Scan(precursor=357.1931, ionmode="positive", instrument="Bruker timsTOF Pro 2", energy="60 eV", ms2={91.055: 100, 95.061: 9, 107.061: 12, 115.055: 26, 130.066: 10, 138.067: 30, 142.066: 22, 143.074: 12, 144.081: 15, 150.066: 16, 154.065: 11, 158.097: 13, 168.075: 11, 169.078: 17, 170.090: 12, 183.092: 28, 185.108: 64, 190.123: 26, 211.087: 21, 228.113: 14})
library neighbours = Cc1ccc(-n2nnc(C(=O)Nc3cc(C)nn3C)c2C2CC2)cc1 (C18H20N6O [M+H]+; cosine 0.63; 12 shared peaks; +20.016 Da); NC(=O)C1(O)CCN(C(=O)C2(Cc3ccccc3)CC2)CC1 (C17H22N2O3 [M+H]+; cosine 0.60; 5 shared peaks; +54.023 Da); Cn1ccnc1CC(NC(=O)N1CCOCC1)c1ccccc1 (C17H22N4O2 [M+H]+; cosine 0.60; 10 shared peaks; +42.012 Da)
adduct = [M+H]+
formula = C19H24N4O3
fragments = 211.087 C13H11N2O+, 190.123 C12H16NO+, 185.108 C12H13N2+, 183.092 C12H11N2+, 142.066 C10H8N+, 138.067 C6H8N3O+, 115.055 C9H7+, 91.055 C7H7+
name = 4-[2-(4-hydroxypiperidin-1-yl)-2-phenylacetamido]-1-methyl-1H-pyrrole-2-carboxamide
smiles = c1ccccc1C(C(=O)Nc1cc(C(N)=O)n(C)c1)N1CCC(O)CC1
